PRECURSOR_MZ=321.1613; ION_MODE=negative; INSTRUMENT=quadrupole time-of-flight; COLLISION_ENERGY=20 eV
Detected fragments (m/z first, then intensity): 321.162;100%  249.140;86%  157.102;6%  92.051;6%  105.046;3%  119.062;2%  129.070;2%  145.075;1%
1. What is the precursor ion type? [M-H]-
2. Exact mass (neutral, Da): 322.1681
3. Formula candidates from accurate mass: C20H22N2O2 (+1.4 ppm), C15H25F3N2S (-1.5 ppm), C10H23FN8OS (-4.3 ppm), C13H19FN8O (+6.2 ppm), C14H27ClN2O4 (+8.2 ppm); 28 CHNOPSFCl formulas within 10 ppm
4. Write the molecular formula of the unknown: C20H22N2O2
5. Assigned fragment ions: 249.140 C17H17N2-, 157.102 C12H13-, 92.051 C6H6N-
6. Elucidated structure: O=C(O)c1cccnc1CN1CC(c2ccccc2)C2(CCC2)C1
